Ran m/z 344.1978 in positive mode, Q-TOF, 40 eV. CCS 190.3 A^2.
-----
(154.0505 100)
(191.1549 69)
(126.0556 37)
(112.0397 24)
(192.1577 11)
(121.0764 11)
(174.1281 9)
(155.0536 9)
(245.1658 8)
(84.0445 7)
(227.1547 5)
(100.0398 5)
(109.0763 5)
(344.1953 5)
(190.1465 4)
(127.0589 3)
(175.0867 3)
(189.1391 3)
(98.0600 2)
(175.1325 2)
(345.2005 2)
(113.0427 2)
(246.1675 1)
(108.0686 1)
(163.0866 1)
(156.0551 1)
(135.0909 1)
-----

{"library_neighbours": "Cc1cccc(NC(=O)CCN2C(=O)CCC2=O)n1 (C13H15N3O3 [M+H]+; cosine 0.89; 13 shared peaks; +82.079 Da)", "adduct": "[M+H]+", "formula": "C19H25N3O3", "fragments": "191.1549 C12H19N2+; 154.0505 C7H8NO3+; 126.0556 C6H8NO2+", "smiles": "c1(NC(=O)CCN2C(=O)CCC2=O)cccc(N2CCCCCC2)c1"}
